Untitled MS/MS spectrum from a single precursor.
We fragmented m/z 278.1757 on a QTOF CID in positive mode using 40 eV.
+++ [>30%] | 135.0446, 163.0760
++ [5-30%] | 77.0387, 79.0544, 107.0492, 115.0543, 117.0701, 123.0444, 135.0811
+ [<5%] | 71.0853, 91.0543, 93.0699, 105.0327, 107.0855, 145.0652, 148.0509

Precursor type [M+H]+; M(neutral) = 278.1757 - 1.0073 = 277.1684 Da.
Candidates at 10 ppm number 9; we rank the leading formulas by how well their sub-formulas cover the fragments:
C16H23NO3 +2.3 ppm, 98%
C9H23N7OS -0.2 ppm, 80%
C11H24ClN5O +5.4 ppm, 76%
Taking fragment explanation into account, C16H23NO3 ranks highest (+2.3 ppm; RDBE 6).
Can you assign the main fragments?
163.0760 C10H11O2+, loss of C6H13NO
135.0446 C8H7O2+, loss of C8H17NO
123.0444 C7H7O2+, loss of C9H17NO
117.0701 C9H9+, loss of C7H15NO3
107.0492 C7H7O+, loss of C9H17NO2; hydroxybenzyl
The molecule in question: N-[(3,4-dihydro-2H-1,5-benzodioxepin-7-yl)methyl]-2,2-dimethylbutanamide (C16H23NO3), SMILES CCC(C)(C)C(=O)NCc1ccc2c(c1)OCCCO2.
